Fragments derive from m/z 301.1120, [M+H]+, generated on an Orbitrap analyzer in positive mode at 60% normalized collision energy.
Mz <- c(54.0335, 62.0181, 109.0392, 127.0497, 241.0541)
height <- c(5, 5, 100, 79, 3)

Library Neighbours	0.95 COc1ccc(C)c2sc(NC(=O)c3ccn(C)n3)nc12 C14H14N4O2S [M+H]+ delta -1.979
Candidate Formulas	C15H16N4OS (+0.8 ppm), C11H21FO6S (+1.5 ppm), C10H20O10 (-3.1 ppm), C10H11F3N8 (-3.8 ppm); 19 CHNOPSFCl formulas within 5 ppm
Formula	C15H16N4OS
Fragments	109.0392 C5H5N2O+
Smiles	CC1CCc2c(sc(NC(=O)c3ccn(C)n3)c2C#N)C1
